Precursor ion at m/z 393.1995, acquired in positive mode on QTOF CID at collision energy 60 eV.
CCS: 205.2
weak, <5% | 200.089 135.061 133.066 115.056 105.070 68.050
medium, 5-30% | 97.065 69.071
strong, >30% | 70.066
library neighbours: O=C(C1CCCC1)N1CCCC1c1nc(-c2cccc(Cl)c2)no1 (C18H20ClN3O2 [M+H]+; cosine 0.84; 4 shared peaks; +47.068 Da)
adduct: [M+H]+
neutral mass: 392.1911
formula: C21H26F2N2O3
diagnostic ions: 70.066 = pyrrolinium (proline/pyrrolidine immonium)
rdbe: 9
smiles: O=C(NC1CC1c1ccc(OC(F)F)cc1)C1CCCN1C(=O)C1CCCC1
name: 1-cyclopentanecarbonyl-N-[(1R,2S)-2-[4-(difluoromethoxy)phenyl]cyclopropyl]pyrrolidine-2-carboxamide
